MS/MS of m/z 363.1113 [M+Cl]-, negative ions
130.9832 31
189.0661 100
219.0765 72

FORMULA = C18H20N2O4
FRAGMENTS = 219.0765 C11H11N2O3-, 189.0661 C10H9N2O2-
SMILES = O=C(NC(CO)C(=O)NCc1ccccc1)OCc1ccccc1
INSTRUMENT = Orbitrap ID-X
COLLISION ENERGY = NCE 15/20/60 merged
